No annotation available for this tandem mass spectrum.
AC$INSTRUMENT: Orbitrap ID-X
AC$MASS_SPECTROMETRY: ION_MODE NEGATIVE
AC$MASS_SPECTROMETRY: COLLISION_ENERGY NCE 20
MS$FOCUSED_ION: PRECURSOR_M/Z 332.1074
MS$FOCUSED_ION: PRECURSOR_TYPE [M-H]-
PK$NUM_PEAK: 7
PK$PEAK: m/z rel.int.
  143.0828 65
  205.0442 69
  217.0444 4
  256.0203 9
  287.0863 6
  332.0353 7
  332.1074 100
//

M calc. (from [M-H]-): 332.1074 + 1.0073 = 333.1147 Da
Taking C16H19N3O3S from the 33 candidates at 5 ppm (-0.1 ppm error, RDBE 9).
Top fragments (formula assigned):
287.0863 C15H15N2O2S-, loss of formamide (or NH3 + CO) (CH3NO)
217.0444 C11H9N2OS-, loss of C5H9NO2
205.0442 C10H9N2OS-, loss of C6H9NO2
143.0828 C6H11N2O2-, loss of C10H7NOS
Fragment-to-structure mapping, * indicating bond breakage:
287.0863 *C1(O)CCN(C(=O)CCc2nc3ccccc3s2)CC1
205.0442 *N(*)C(=O)CCc1nc2ccccc2s1
143.0828 *N1CCC(O)(C(N)=O)CC1
The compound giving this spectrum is 1-[3-(1,3-benzothiazol-2-yl)propanoyl]-4-hydroxypiperidine-4-carboxamide, C16H19N3O3S, SMILES NC(=O)C1(O)CCN(C(=O)CCc2nc3ccccc3s2)CC1.
